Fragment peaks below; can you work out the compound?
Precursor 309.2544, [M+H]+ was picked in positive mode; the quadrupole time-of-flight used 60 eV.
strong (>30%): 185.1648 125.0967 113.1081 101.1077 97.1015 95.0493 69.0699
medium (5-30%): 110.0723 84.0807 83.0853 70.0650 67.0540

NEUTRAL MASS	308.2464
PRECURSOR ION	C18H33N2O2+
FRAGMENTS	185.1648 C10H21N2O+; 125.0967 C8H13O+; 113.1081 C6H13N2+; 101.1077 C5H13N2+; 97.1015 C7H13+; 95.0493 C6H7O+; 83.0853 C6H11+; 69.0699 C5H9+
FORMULA	C18H32N2O2
RDBE	4
GROUPS	amide; tertiary amine
SMILES	CC1(C)C(C(=O)N2CCCN(C3CCOCC3)CC2)C1(C)C
